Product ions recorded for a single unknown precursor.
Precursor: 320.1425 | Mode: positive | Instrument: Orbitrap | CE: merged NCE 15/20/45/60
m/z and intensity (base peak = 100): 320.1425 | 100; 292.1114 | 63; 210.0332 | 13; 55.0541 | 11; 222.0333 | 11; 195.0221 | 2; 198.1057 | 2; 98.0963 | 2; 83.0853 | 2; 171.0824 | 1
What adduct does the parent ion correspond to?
[M+H]+
What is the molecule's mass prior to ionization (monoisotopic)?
319.1354
Precursor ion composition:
C16H22N3O2S+
Key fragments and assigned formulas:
292.1114 C14H18N3O2S+; 222.0333 C9H8N3O2S+; 55.0541 C4H7+
The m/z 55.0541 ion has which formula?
C4H7+
Name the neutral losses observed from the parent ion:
C2H4 (ethylene) to 292.1114
Neutral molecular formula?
C16H21N3O2S
Unsaturation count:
8
What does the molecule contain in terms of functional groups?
ester; aniline nitrogen; piperidine; thiophene; pyrimidine
Translate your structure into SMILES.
c1(N2CCCC(C)C2)ncnc2sc(C(=O)OCC)c(C)c12
